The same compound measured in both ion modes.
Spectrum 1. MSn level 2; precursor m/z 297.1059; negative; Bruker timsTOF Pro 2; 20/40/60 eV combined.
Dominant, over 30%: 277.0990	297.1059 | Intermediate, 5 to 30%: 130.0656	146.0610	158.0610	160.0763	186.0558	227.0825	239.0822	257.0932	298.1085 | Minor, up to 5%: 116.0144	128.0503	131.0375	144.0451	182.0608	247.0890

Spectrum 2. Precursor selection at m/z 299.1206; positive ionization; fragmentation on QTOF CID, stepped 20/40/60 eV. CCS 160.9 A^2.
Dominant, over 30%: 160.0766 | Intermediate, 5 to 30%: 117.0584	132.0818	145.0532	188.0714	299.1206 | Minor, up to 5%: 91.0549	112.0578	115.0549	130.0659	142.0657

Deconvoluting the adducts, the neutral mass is 298.1132 from 297.1059 as [M-H]-, 298.1133 from 299.1206 as [M+H]+.
formula	C14H16F2N2O3
fragments	from the [M+H]+ precursor, 188.0714 C8H11FNO3+; 145.0532 C6H8FNO2+; 132.0818 C6H11FNO+; 130.0659 C6H9FNO+; 117.0584 C5H8FNO+
smiles	CN1C(=O)CC(C(=O)NCC(F)(F)CO)c2ccccc21
